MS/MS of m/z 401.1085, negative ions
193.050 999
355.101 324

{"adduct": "[M+HCOO]-", "neutral_mass": "356.1107", "formula": "C16H20O9", "precursor_ion": "C17H21O11-", "smiles": "COc1ccc(C=CC(=O)O)c(OC2OC(CO)C(O)C(O)C2O)c1", "name": "2-beta-D-Glucopyranosyloxy-4-methoxy-cis-cinnamic acid", "main_family": "Asteraceae", "instrument": "Orbitrap ID-X", "collision_energy": "15% (normalized)"}
